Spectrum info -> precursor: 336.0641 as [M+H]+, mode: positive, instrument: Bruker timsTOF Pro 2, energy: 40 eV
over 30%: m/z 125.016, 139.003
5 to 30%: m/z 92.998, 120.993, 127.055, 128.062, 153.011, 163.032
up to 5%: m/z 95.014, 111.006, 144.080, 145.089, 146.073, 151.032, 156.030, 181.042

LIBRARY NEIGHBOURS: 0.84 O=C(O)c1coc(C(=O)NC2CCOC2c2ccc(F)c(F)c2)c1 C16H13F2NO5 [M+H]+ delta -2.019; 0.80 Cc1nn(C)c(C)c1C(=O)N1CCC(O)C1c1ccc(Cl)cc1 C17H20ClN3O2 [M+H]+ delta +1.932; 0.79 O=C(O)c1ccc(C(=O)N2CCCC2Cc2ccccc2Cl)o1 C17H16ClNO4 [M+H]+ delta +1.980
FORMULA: C16H14ClNO5
FRAGMENTS: 163.032 C10H8Cl+, 139.003 C6H3O4+, 128.062 C10H8+, 125.016 C7H6Cl+, 120.993 C6HO3+
SMILES: O=C(O)c1coc(C(=O)NC2CCOC2c2ccc(Cl)cc2)c1
